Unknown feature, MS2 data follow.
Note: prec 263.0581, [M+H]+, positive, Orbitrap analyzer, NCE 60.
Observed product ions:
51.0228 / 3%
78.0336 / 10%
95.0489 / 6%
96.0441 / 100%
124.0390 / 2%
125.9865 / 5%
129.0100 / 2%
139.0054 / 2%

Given [M+H]+, one obtains M = 263.0581 - 1.0073 = 262.0508 Da.
Mass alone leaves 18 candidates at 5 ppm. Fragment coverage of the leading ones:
C13H11ClN2O2 -0.3 ppm, 100%
C12H11N2O3P +0.4 ppm, 100%
C8H8F2N4O4 -2.1 ppm, 100%
C9H12FN2O4P -4.0 ppm, 100%
Tie-break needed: C13H11ClN2O2 = C12H11N2O3P on fragment coverage. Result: C13H11ClN2O2 (-0.3 ppm, RDBE 9).
What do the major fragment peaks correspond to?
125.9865 C6H3ClO+, loss of C7H9N2O
78.0336 C5H4N+, loss of C8H8ClNO2
Annotated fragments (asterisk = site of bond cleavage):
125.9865 *Oc1cc(*)ccc1Cl
78.0336 *c1ccccn1
Structure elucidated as COc1cc(NC(=O)c2ccccn2)ccc1Cl; its formula is C13H11ClN2O2.
